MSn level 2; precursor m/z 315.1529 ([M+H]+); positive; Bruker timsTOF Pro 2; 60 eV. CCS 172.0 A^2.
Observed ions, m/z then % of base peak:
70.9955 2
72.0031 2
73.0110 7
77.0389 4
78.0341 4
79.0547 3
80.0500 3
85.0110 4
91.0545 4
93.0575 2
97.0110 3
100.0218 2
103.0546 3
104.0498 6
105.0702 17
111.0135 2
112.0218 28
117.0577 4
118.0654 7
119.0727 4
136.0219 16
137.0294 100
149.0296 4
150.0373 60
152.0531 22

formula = C18H22N2OS
smiles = Cc1cnc(C(NC(=O)CC(C)c2ccccc2)C2CC2)s1
